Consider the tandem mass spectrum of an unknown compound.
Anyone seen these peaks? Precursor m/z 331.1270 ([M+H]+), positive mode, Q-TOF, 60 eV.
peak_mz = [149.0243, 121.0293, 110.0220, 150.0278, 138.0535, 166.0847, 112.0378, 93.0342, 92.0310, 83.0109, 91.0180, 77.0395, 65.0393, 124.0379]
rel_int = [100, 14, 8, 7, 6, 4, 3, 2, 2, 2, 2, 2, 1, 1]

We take [M+H]+, so the intact neutral weighs 331.1270 - 1.0073 = 330.1197 Da.
Elemental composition C15H17F3N2O3 (+1.8 ppm, RDBE 7), picked from 66 formulas within 10 ppm.
Assigned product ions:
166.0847 C7H11F3N+, loss of C8H7NO3
149.0243 C8H5O3+, loss of C7H13F3N2
138.0535 C5H7F3N+, loss of C10H11NO3
112.0378 C3H5F3N+, loss of C12H13NO3
110.0220 C3H3F3N+, loss of C12H15NO3
Observed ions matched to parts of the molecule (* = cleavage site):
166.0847 *C1CCN(CC(F)(F)F)CC1
149.0243 *C(=O)c1cccc2c1OCO2
Record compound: N-[1-(2,2,2-trifluoroethyl)piperidin-4-yl]-1,3-dioxaindane-4-carboxamide [C15H17F3N2O3] O=C(NC1CCN(CC(F)(F)F)CC1)c1cccc2c1OCO2
